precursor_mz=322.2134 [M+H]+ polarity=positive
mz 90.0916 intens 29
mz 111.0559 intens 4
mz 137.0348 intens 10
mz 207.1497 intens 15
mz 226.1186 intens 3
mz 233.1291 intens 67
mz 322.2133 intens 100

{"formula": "C17H27N3O3", "smiles": "CC(CO)CNC(=O)Nc1ncccc1OCC1CCCCC1", "instrument": "Bruker timsTOF Pro 2", "collision_energy": "20 eV", "ccs": "183.1"}
